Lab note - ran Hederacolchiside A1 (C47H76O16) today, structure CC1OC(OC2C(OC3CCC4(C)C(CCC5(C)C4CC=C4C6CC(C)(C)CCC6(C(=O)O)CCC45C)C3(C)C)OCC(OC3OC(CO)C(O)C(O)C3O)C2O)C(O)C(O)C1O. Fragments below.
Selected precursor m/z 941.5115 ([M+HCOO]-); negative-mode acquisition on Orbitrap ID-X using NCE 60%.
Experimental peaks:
strong (>30%): 455.3508
medium (5-30%): 59.0133 71.0132 85.0289 569.3896 587.3967
